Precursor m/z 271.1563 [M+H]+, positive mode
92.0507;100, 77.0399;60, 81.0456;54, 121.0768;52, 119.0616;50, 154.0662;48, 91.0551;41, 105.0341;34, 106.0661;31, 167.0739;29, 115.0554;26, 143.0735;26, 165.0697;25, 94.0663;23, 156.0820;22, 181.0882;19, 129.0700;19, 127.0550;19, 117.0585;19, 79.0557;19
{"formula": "C15H18N4O", "smiles": "NCc1cccc(NC(=O)C2CCc3cncn3C2)c1", "instrument": "Bruker timsTOF Pro 2", "collision_energy": "60 eV", "ccs": "172.4"}
